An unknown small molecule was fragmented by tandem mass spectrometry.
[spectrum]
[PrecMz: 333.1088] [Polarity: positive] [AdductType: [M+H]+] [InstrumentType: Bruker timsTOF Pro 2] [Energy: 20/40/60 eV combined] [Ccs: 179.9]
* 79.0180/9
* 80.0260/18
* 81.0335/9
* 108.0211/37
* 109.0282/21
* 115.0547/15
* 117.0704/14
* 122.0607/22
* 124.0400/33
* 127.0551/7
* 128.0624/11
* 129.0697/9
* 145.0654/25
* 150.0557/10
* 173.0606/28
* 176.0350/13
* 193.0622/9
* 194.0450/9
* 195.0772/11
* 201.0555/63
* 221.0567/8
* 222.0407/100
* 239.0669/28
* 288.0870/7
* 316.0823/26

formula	C16H16N2O6
smiles	NC(=O)CC(NC(=O)c1ccc(COc2ccccc2)o1)C(=O)O
